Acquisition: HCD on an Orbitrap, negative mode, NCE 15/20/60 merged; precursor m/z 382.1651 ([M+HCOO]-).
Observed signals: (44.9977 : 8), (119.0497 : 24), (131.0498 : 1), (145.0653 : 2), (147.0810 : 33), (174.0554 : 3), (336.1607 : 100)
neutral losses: CH2O2 (formic acid from the adduct) to 336.1607
formula: C21H23NO3
smiles: C(=O)(NC1(c2cccc(OC)c2)CC1)C1CCCc2c(O)cccc21
